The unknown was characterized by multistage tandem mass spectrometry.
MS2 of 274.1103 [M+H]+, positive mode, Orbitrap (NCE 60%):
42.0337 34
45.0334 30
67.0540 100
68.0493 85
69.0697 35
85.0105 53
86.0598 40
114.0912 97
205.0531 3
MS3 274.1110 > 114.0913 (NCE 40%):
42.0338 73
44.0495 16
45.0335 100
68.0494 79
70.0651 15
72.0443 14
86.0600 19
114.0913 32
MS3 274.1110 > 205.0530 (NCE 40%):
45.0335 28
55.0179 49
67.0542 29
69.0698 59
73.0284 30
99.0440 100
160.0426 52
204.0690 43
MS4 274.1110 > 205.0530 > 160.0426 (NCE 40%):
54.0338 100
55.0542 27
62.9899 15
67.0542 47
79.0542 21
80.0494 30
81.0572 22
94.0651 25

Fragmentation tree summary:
C12H20NO4S+ -(C6H8O3S)-> C6H12NO+
C12H20NO4S+ -(C4H7N)-> C8H13O4S+
FORMULA: C12H19NO4S
SMILES: O=C(C1CCCCS1(=O)=O)N1CCOCC12CC2
